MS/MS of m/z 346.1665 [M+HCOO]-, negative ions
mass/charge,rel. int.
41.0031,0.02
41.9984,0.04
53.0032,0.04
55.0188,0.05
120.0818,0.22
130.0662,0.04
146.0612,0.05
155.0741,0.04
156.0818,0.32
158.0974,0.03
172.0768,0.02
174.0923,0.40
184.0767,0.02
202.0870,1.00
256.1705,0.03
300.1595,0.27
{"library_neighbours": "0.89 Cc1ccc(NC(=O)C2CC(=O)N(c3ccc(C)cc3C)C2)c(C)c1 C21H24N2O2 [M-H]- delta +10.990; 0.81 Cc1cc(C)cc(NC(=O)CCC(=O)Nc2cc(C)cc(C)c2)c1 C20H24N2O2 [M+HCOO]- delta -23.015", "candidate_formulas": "C13H26F3NOS (-1.4 ppm), C18H23NO3 (+1.7 ppm), C8H24FN7O2S (-4.4 ppm); 10 CHNOPSFCl formulas within 5 ppm", "formula": "C18H23NO3", "fragments": "300.1595 C18H22NO3-, 202.0870 C12H12NO2-, 174.0923 C11H12NO-, 156.0818 C11H10N-, 146.0612 C9H8NO-, 130.0662 C9H8N-, 120.0818 C8H10N-, 55.0188 C3H3O-", "neutral_losses": "CH2O2 (formic acid from the adduct) to 300.1595", "diagnostic_ions": "41.9984 = cyanate", "name": "N-(2,5-dimethylphenyl)-2-oxo-1-oxaspiro[4.5]decane-4-carboxamide", "smiles": "Cc1ccc(C)c(NC(=O)C2CC(=O)OC23CCCCC3)c1", "instrument": "Orbitrap ID-X, MSn scans merged into one pseudo-MS2", "collision_energy": "stepped or merged NCE 15/20/40/60"}
